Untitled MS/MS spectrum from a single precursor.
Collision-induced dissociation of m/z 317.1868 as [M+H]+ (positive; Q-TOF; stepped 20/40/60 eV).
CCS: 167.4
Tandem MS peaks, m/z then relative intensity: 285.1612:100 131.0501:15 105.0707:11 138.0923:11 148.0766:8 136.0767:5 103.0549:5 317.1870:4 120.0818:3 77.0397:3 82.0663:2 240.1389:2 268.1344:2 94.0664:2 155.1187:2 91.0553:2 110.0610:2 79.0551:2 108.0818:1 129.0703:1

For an [M+H]+ ion, the uncharged species has mass 317.1868 - 1.0073 = 316.1795 Da.
How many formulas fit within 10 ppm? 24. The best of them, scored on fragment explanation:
C11H24N8OS +0.5 ppm, 90%
C18H24N2O3 +2.6 ppm, 99%
C12H25N6O2P +5.9 ppm, 91%
C11H21FN8O2 +7.5 ppm, 90%
Highest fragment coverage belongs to C18H24N2O3, which deviates by +2.6 ppm and has RDBE 8.
Fragment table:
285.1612 C17H21N2O2+, loss of methanol (CH4O)
148.0766 C9H10NO+, loss of C9H15NO2
138.0923 C8H12NO+, loss of C10H13NO2
131.0501 C9H7O+, loss of C9H18N2O2
105.0707 C8H9+, loss of C10H16N2O3
Record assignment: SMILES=COCc1cccc(CC(=O)NC2CCC(=O)NC23CCC3)c1; formula=C18H24N2O3
